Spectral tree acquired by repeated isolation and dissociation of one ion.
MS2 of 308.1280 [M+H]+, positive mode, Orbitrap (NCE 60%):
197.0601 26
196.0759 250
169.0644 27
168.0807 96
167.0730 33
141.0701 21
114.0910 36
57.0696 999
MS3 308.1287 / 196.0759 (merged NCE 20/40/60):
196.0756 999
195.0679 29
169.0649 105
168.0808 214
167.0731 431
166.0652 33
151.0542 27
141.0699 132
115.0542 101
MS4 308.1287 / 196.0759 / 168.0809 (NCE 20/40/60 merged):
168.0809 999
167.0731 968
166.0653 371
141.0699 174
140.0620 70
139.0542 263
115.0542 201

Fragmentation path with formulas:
C19H18NO3+, minus C6H8O2 gives C13H10NO+, minus CO gives C12H10N+
- Composition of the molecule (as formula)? C19H17NO3
- Structure, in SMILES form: CC(C)(C)C(=O)Nc1ccc2c(c1)C(=O)C(=O)c1ccccc1-2
